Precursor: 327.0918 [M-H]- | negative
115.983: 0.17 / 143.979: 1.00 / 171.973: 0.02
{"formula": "C15H18ClFN2O3", "smiles": "CCC1C(=O)N(CC)CCN1C(=O)c1cc(F)c(O)c(Cl)c1", "instrument": "Bruker timsTOF Pro 2", "collision_energy": "60 eV", "ccs": "189.4"}
